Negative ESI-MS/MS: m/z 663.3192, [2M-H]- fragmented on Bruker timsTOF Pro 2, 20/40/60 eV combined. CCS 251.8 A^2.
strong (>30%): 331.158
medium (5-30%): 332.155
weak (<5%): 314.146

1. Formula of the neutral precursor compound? C20H20N4O
2. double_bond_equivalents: 13
